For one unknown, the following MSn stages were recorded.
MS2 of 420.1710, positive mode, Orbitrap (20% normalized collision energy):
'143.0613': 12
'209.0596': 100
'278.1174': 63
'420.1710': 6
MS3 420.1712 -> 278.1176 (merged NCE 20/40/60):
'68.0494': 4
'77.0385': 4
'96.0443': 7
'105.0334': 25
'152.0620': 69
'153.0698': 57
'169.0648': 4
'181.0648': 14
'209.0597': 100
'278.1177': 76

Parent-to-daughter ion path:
C24H23FN3O3+ -(C6H7FN2O)-> C18H16NO2+
What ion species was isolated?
[M+H]+
Formula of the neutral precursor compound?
C24H22FN3O3
Annotation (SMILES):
CCc1ncnc(OC2CCN(C(=O)c3ccccc3C(=O)c3ccccc3)C2)c1F
